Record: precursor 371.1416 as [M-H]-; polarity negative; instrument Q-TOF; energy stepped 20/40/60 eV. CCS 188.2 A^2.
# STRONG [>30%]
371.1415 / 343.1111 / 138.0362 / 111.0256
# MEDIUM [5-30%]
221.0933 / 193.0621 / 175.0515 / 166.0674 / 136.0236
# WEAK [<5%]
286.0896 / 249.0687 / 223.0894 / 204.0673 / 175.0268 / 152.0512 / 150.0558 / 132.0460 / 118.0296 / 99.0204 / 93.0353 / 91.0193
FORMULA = C20H21FN2O4
SMILES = CCOc1ccccc1C(=O)NCC(=O)NC1CCOc2c(F)cccc21
NAME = 2-[(2-ethoxyphenyl)formamido]-N-[(4S)-8-fluoro-3,4-dihydro-2H-1-benzopyran-4-yl]acetamide
